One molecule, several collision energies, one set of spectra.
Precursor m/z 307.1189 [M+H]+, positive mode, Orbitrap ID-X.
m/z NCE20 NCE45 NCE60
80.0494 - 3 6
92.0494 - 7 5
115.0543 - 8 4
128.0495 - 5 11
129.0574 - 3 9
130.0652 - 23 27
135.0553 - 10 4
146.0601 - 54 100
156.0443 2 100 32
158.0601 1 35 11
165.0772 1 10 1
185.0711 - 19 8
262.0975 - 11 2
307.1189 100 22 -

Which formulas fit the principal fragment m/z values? 185.0711 C11H9N2O+, 158.0601 C10H8NO+, 156.0443 C10H6NO+, 135.0553 C7H7N2O+, 130.0652 C9H8N+, 128.0495 C9H6N+
Which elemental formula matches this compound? C17H14N4O2
Translate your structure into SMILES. O=C(c1cncc2ccccc12)N1CCc2c(nc[nH]c2=O)C1
